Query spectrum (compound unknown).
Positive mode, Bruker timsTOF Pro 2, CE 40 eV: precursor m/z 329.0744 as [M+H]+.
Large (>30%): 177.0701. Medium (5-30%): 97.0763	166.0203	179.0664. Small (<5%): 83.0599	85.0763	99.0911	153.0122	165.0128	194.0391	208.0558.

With [M+H]+ as the ion type, we get M = 329.0744 - 1.0073 = 328.0671.
93 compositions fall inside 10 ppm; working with C12H16N4O3S2 (+2.3 ppm; RDBE 7).
Main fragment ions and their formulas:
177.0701 C6H13N2O2S+, loss of C6H4N2OS
166.0203 C7H6N2OS+, loss of C5H11N2O2S
97.0763 C5H9N2+, loss of C7H8N2O3S2
Suggested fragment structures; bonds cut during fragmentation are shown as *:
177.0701 *CN1CCN(S(C)(=O)=O)CC1
166.0203 *Cc1nc2ccsc2c(=O)[nH]1
97.0763 *CN1CCN(*)CC1
Best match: 2-[(4-methanesulfonylpiperazin-1-yl)methyl]-3H,4H-thieno[3,2-d]pyrimidin-4-one (C12H16N4O3S2), SMILES CS(=O)(=O)N1CCN(Cc2nc3ccsc3c(=O)[nH]2)CC1
